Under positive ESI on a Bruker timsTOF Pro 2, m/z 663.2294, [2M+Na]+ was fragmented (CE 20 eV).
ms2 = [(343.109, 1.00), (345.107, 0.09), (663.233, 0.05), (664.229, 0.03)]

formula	C16H20N2O3S
